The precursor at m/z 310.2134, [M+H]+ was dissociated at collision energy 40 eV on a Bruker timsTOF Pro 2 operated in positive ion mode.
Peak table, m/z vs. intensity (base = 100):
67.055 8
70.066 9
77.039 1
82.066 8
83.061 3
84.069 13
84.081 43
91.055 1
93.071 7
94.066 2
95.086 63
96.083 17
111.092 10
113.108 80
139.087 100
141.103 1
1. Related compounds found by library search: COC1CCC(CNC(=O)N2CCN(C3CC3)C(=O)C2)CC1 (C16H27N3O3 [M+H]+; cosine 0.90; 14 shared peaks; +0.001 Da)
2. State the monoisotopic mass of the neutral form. 309.2052
3. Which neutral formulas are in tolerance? C16H27N3O3 (+2.9 ppm), C11H28ClN7O (+5.6 ppm), C10H28N7O2P (+6.2 ppm), C11H25F2N7O (-8.9 ppm); 14 CHNOPSFCl formulas within 10 ppm
4. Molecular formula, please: C16H27N3O3
5. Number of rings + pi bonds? 5
6. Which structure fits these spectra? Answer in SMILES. COCC1CCC(NC(=O)N2CCN(C3CC3)C(=O)C2)CC1
